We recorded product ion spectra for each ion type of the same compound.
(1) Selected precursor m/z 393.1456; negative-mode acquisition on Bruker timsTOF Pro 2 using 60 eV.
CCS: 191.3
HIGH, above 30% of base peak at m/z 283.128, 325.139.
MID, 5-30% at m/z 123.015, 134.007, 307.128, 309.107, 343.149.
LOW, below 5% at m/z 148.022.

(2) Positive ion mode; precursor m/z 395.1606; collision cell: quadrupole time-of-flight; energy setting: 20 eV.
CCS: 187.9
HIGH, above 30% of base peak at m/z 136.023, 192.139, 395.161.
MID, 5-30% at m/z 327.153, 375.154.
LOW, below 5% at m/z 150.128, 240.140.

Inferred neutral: 394.1529 from 393.1456 as [M-H]-; 394.1533 from 395.1606 as [M+H]+
- Determine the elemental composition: C20H24F2N2O2S
- Fragmentation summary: from the [M+H]+ precursor, 375.154 C20H24FN2O2S+, 327.153 C19H23N2OS+
- Candidate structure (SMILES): CC(=O)NC12CC3CC(C1)CC(C(=O)Nc1ccccc1SC(F)F)(C3)C2
